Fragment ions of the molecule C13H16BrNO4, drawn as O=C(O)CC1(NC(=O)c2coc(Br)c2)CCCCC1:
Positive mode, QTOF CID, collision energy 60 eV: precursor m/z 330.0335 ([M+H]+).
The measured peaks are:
strong (>30%): 79.0544 [C6H7+] 81.0698 [C6H9+] 95.0856 [C7H11+] 116.9349 [C3H2Br+] 118.9495 [C3H4Br+] 172.9245 [C5H2BrO2+]
medium (5-30%): 67.0542 [C5H7+] 123.0816 [C8H11O+] 144.9288 [C4H2BrO+]
